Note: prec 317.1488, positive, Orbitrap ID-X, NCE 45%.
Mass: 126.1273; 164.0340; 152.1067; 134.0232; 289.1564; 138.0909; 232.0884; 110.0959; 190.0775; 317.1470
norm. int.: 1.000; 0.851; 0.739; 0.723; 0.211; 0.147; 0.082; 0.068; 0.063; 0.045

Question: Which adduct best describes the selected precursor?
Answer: [M+H]+
Question: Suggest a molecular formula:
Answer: C17H20N2O4
Question: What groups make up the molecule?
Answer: imide, tertiary amine, benzene ring, piperidine
Question: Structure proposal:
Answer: CC1CCN(C2CC(=O)N(c3ccc4c(c3)OCO4)C2=O)CC1
